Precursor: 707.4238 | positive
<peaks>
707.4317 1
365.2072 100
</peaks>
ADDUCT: [2M+Na]+
FORMULA: C18H26N6O
FRAGMENTS: 365.2072 C18H26N6NaO+
INSTRUMENT: Bruker timsTOF Pro 2
COLLISION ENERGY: 20 eV
CCS: 260.2
